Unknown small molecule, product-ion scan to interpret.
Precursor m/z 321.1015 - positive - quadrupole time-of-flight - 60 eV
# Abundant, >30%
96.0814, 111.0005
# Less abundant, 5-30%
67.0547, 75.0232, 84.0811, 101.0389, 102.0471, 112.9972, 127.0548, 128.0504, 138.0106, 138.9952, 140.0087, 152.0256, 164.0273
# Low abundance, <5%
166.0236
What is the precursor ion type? [M+H]+
Top-ranked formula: C16H17ClN2O3
Top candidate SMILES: O=C(O)C1(NCc2cc(-c3ccc(Cl)cc3)no2)CCCC1
